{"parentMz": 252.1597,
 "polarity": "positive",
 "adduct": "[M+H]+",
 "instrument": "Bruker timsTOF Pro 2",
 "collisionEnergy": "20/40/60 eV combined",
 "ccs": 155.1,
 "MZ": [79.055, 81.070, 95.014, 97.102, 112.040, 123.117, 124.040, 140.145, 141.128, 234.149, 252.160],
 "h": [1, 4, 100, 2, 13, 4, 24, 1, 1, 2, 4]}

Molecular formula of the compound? C14H21NO3
What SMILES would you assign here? CC(C)(C)C1OCCC1CNC(=O)c1ccco1
Identified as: N-{[(2S,3R)-2-tert-butyloxolan-3-yl]methyl}furan-2-carboxamide
